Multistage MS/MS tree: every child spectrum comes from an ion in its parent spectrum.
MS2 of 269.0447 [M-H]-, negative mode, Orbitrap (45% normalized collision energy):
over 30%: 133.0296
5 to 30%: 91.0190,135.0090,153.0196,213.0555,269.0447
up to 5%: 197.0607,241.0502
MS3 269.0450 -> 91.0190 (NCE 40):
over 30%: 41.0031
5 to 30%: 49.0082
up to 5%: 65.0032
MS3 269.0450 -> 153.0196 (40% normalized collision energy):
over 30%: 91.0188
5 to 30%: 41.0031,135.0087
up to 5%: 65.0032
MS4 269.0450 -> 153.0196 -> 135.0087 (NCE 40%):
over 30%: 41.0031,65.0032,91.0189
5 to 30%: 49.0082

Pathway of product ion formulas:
C15H9O5- -(C9H6O4)-> C6H3O-
- Which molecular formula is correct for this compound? C15H10O5
- To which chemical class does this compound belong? Flavonoids / Flavones
- Canonical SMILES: O=c1cc(-c2ccc(O)c(O)c2)oc2cc(O)ccc12
- So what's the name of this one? 7,3',4'-Trihydroxyflavone
- Exam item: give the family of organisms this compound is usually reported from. Fabaceae
